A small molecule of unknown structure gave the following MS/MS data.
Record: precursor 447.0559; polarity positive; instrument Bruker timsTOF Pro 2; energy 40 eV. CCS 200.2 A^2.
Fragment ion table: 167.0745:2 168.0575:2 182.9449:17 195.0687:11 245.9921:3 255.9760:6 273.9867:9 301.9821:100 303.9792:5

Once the [M+H]+ adduct is accounted for, M = 447.0559 - 1.0073 = 446.0486 Da.
Allowing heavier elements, C20H19BrN2O5 fits at +2.0 ppm (RDBE 12).
Assigned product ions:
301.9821 C14H9BrNO2+, loss of C6H11NO3
273.9867 C13H9BrNO+, loss of C7H11NO4
255.9760 C13H7BrN+, loss of C7H13NO5
195.0687 C13H9NO+, loss of C7H11BrNO4
182.9449 C7H4BrO+, loss of C13H16N2O4
Identified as C(=O)(Nc1cccc(C(=O)N2CCOC(CC(=O)O)C2)c1)c1cccc(Br)c1 (molecular formula C20H19BrN2O5).
